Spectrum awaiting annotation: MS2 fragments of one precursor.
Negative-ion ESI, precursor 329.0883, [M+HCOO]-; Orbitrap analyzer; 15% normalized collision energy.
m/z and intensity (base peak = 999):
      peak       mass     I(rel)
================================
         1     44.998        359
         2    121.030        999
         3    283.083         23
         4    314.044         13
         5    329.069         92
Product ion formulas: 121.030 C7H5O2-, 44.998 CHO2-
What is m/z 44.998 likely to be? CHO2-
The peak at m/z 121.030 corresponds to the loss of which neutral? C7H12O7
What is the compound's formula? C13H16O7
Rings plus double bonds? 6
Contained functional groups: aldehyde, alcohol, glycoside, benzene ring
Title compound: Helicide
Top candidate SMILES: O=Cc1ccc(OC2OC(CO)C(O)C(O)C2O)cc1
